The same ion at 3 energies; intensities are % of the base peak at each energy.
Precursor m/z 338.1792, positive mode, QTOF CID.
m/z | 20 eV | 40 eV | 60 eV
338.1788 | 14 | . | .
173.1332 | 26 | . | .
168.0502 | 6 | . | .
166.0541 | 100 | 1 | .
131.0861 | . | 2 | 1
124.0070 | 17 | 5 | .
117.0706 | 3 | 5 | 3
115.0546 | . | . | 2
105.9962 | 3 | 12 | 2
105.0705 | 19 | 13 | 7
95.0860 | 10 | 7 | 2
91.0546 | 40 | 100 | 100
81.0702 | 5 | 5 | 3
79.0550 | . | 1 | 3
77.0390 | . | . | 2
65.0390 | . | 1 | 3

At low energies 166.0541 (C5H12NO3S+) dominates the spectrum; 91.0546 (C7H7+) does so at high energies.
- How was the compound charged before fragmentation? [M+H]+
- State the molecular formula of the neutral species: C18H27NO3S
- Report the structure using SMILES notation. CC(C)S(=O)(=O)CC(=O)NC1CCCCC1Cc1ccccc1
